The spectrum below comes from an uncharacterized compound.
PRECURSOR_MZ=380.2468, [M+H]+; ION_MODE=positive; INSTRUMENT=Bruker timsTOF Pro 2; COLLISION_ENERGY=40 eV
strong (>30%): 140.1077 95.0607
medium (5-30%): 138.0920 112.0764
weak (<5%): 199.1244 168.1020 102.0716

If [M+H]+ is correct, the neutral compound is 380.2468 - 1.0073 = 379.2395 Da.
Of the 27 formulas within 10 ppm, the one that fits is C19H30FN5O2 (+3.1 ppm, RDBE 7).
What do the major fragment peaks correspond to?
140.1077 C8H14NO+, loss of C11H17FN4O
112.0764 C6H10NO+, loss of C13H21FN4O
95.0607 C5H7N2+, loss of C14H24FN3O2
Fragmentation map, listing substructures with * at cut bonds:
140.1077 *C1(N2CCOCC2)CCC1
112.0764 *CNC(=O)C1(*)CCC1
95.0607 *Cc1cnn(C)c1
Output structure n1(C)cc(CN2CC(F)CC2CNC(=O)C2(N3CCOCC3)CCC2)cn1, formula C19H30FN5O2.
